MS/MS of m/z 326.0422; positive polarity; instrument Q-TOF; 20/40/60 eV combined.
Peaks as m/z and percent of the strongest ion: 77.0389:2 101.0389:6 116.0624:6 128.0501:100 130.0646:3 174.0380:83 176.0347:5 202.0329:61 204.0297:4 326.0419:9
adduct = [M+H]+
formula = C16H11N3OS2
smiles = c1csc(-c2noc(CSc3ccc4ccccc4n3)n2)c1
name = 2-({[3-(thiophen-2-yl)-1,2,4-oxadiazol-5-yl]methyl}sulfanyl)quinoline
